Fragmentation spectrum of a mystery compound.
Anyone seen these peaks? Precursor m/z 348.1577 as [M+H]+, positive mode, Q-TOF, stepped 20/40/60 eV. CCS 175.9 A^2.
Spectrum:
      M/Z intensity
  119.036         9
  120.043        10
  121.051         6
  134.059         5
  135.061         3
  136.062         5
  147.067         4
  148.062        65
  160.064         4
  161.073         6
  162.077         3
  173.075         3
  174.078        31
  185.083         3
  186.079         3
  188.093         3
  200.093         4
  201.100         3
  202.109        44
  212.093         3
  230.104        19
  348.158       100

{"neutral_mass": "347.1495", "precursor_ion": "C18H18N7O+", "diagnostic_ions": "136.062 = protonated adenine", "formula": "C18H17N7O", "smiles": "c1ccc(-c2noc(C3CCN(c4ncnc5nc[nH]c45)CC3)n2)cc1"}
